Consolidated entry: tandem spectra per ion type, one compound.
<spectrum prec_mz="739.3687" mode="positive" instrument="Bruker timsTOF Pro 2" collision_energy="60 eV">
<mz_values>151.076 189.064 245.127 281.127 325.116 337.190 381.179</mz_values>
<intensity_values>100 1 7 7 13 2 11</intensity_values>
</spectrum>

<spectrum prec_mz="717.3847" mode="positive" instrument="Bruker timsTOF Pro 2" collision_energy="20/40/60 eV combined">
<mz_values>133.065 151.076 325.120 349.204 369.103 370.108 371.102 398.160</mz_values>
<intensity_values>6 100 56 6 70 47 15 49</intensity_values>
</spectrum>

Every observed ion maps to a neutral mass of 358.1897 from 739.3687 as [2M+Na]+, 358.1887 from 717.3847 as [2M+H]+.
1. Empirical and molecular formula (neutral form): C20H26N2O4
2. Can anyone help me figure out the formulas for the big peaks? from the [2M+Na]+ precursor, 381.179 C20H26N2NaO4+, 325.116 C16H18N2NaO4+, 281.127 C15H18N2NaO2+, 245.127 C12H18N2NaO2+, 151.076 C9H11O2+
3. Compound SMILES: n1(C(C)(C)C)nc(C(=O)OCc2ccc(OC)c(OC)c2)cc1C1CC1
